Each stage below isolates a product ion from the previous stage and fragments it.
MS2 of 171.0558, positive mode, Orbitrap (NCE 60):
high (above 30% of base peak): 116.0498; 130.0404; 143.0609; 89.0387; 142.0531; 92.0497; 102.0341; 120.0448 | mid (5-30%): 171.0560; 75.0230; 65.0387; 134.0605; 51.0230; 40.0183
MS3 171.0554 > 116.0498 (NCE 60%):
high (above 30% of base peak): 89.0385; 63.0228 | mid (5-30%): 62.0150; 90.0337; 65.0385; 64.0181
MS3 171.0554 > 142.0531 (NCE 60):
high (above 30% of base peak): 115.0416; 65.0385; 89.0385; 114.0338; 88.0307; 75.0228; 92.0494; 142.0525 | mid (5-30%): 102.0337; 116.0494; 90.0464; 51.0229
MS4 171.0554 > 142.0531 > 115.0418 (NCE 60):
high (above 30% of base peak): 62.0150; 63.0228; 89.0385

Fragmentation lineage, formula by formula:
C10H7N2O+ -(C2HNO)-> C8H6N+
C10H7N2O+ -(CHO)-> C9H6N2+ -(CHN)-> C8H5N+
adduct: [M+H-H2O]+
formula: C10H8N2O2
smiles: O=C(O)c1ccccc1-c1ncc[nH]1
name: 2-(1H-imidazol-2-yl)benzoic acid
